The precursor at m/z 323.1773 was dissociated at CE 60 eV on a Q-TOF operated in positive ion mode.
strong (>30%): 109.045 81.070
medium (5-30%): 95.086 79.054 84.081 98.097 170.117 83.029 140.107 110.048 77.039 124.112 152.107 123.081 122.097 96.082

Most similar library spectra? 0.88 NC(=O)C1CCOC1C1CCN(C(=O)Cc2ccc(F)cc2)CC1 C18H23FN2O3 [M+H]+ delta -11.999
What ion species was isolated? [M+H]+
Possible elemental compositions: C12H27ClN6S (-1.9 ppm), C17H23FN2O3 (+2.3 ppm), C13H22N8S (+3.8 ppm), C15H20F2N6 (-5.4 ppm), C12H21F3N6O (-8.9 ppm); 29 CHNOPSFCl formulas within 10 ppm
Deduce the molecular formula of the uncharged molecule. C17H23FN2O3
Fragment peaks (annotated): 109.045 C7H6F+; 95.086 C7H11+; 81.070 C6H9+
Do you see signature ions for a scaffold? 109.045 = fluorobenzyl; 84.081 = tetrahydropyridinium (piperidine type); 77.039 = phenyl
Which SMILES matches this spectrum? O=C(O)CCC1CCCCN1CC(=O)NCc1ccc(F)cc1
